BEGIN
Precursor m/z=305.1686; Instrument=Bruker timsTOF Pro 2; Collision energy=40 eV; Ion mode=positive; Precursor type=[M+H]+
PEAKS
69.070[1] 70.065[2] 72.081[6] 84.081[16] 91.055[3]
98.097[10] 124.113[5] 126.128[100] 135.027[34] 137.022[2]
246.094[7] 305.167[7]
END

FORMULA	C17H24N2OS
SMILES	CCCN1CCC(NC(=O)C2Cc3ccccc3S2)CC1
NAME	N-(1-propylpiperidin-4-yl)-2,3-dihydro-1-benzothiophene-2-carboxamide
